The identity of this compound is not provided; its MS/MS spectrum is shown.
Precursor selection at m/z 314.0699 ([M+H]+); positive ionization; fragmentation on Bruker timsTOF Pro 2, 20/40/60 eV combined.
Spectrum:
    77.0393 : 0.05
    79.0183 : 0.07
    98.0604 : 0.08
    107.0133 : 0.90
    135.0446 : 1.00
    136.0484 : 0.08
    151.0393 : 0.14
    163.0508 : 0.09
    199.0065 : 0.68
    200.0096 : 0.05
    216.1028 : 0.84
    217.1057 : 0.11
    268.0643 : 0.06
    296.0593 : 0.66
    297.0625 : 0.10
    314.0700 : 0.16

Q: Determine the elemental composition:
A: C13H15NO6S
Q: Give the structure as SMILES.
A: O=C(O)C1CCN(S(=O)(=O)c2ccc3c(c2)OCCO3)C1
